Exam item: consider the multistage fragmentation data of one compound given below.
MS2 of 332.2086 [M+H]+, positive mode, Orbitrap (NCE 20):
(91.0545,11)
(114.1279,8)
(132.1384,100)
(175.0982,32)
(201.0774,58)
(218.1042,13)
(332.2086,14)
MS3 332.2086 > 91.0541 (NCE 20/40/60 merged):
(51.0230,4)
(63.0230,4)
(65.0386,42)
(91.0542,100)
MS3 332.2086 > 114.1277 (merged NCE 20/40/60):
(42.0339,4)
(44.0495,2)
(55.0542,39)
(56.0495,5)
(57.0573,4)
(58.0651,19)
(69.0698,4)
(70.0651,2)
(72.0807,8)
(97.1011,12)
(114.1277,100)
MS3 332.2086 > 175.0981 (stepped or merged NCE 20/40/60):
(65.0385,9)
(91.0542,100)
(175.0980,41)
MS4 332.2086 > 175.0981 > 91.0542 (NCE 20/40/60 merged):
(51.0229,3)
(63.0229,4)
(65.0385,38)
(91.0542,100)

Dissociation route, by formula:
C17H26N5O2+ -(C10H19N5O2)-> C7H7+
C17H26N5O2+ -(C10H10N4O2)-> C7H16N+
C17H26N5O2+ -(C8H15NO2)-> C9H11N4+ -(C2H4N4)-> C7H7+
Formula: C17H25N5O2
Smiles: C(=O)(NCC(CC)(CC)CO)Nc1ncn(Cc2ccccc2)n1
